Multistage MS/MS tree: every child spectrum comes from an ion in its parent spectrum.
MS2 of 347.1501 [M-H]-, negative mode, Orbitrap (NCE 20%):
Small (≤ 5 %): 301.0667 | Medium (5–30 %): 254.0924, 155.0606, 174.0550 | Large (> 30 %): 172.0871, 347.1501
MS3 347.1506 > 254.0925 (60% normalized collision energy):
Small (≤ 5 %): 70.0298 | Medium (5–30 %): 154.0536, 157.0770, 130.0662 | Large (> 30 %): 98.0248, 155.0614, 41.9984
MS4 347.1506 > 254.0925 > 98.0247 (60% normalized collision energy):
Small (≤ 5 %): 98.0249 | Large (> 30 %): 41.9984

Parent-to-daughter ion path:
C20H19N4O2- -(C6H7N)-> C14H12N3O2- -(C10H8N2)-> C4H4NO2-
- Best-fit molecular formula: C20H20N4O2
- Report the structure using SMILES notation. c1(C)[nH]c2ccccc2c1C=NNC(=O)CCC(=O)Nc1ccccc1
- What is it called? 4-{2-[(2-methyl-1H-indol-3-yl)methylene]hydrazino}-4-oxo-N-phenylbutanamide
